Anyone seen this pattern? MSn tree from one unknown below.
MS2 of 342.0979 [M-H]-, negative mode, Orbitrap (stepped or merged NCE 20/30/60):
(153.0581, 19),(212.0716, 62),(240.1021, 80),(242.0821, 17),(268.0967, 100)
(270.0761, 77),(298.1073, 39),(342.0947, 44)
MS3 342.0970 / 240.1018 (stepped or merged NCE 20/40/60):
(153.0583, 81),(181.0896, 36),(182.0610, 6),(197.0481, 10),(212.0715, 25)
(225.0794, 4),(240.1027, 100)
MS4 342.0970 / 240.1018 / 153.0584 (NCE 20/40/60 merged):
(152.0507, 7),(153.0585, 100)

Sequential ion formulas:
C18H16NO6-, minus C3H2O4 gives C15H14NO2-
{"formula": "C18H17NO6", "name": "6-(1-(Methoxycarbonyl)-5,6,7,8-tetrahydroindolizin-3-yl)benzo[d][1,3]dioxole-5-carboxylic acid", "smiles": "COC(=O)c1cc(-c2cc3c(cc2C(=O)O)OCO3)n2c1CCCC2"}
